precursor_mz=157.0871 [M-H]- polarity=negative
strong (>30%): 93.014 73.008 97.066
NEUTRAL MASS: 158.0943
FORMULA: C8H14O3
FRAGMENTS: 97.066 C6H9O-
SMILES: CC(C)CC1(C(=O)O)COC1
INSTRUMENT: Orbitrap ID-X
COLLISION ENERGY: 60% (normalized)
